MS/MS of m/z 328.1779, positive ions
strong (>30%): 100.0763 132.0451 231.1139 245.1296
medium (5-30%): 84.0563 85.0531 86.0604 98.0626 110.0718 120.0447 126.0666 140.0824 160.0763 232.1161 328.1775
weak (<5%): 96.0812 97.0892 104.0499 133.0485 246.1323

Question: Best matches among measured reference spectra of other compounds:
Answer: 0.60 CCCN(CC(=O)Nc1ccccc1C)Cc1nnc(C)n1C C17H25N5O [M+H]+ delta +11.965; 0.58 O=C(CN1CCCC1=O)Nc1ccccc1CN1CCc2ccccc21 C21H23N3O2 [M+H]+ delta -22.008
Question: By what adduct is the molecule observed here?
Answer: [M+H]+
Question: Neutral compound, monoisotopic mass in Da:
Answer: 327.1695
Question: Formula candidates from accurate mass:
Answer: C17H21N5O2 (+3.4 ppm), C9H25N7O4S (+5.3 ppm), C10H26FN7S2 (+9.5 ppm); 28 CHNOPSFCl formulas within 10 ppm
Question: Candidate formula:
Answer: C17H21N5O2
Question: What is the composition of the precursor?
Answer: C17H22N5O2+
Question: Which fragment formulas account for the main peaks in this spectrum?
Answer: 231.1139 C13H15N2O2+; 132.0451 C8H6NO+; 100.0763 C5H10NO+
Question: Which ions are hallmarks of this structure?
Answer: 100.0763 = methylene-morpholinium
Question: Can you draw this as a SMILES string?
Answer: Cn1cnnc1C1CN(CCCOc2cccc(C#N)c2)CCO1
Question: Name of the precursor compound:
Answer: 3-{3-[2-(4-methyl-4H-1,2,4-triazol-3-yl)morpholin-4-yl]propoxy}benzonitrile
Question: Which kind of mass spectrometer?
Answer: Bruker timsTOF Pro 2
Question: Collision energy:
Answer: 40 eV
Question: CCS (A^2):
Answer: 172.6
